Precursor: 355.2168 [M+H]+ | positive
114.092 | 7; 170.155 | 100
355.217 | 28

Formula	C17H30N4O2S
Precursor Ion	C17H31N4O2S+
Smiles	CC1CN(C(C(=O)Nc2nnc(C(C)(C)C)s2)C(C)C)CC(C)O1
Name	N-(5-tert-butyl-1,3,4-thiadiazol-2-yl)-2-(2,6-dimethylmorpholin-4-yl)-3-methylbutanamide
Instrument	Bruker timsTOF Pro 2
Collision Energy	20/40/60 eV combined
Ccs	194.1
